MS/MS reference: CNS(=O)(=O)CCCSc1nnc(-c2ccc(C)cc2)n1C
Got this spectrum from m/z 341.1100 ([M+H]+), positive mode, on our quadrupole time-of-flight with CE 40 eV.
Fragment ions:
above 30% of base peak: m/z 93.9962 [CH4NO2S+],206.0754 [C10H12N3S+]
5-30%: m/z 78.0013 [CH4NOS+],136.0432 [C4H10NO2S+],205.0674,246.1075 [C13H16N3S+]
below 5%: m/z 72.0809,118.0655,145.0771,147.0919,172.0878 [C10H10N3+],200.1195,204.0597 [C10H10N3S+],262.1014
